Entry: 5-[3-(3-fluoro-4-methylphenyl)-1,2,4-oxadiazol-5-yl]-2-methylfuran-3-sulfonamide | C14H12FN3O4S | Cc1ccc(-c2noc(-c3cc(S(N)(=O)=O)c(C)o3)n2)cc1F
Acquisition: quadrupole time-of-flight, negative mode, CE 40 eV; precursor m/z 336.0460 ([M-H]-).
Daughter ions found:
strong (>30%): 79.9820 [H2NO2S-]
medium (5-30%): 61.9717 [NOS-] 63.9626 [O2S-]
weak (<5%): 94.0301 134.0408 149.0523 [C8H6FN2-] 214.0538 229.0790 [C13H10FN2O-]
Collision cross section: 183.9
